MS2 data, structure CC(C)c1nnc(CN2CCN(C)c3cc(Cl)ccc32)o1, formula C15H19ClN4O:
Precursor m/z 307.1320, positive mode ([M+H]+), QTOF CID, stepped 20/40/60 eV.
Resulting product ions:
**mid-size peaks (5-30%)** 145.076 [C9H9N2+] / 160.100 [C10H12N2+] / 179.037 [C9H8ClN2+] / 180.045 / 307.132 [C15H20ClN4O+]
**big peaks (30-100%)** 167.038 [C8H8ClN2+] / 182.059 / 195.069 [C10H12ClN2+]
Collision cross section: 173.1
